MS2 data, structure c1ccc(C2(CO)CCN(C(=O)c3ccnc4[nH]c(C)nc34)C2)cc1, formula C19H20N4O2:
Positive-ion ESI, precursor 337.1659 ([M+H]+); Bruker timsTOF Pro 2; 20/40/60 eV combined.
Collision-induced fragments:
strong (>30%): 132.056 [C7H6N3+] 160.051 [C8H6N3O+] 337.166 [C19H21N4O2+]
medium (5-30%): 91.030 105.045 160.113 [C11H14N+] 178.061 319.156 [C19H19N4O+]
weak (<5%): 91.055 [C7H7+] 92.037 134.070 [C7H8N3+] 143.086 [C11H11+] 189.077 [C9H9N4O+]
Ion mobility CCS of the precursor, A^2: 183.3
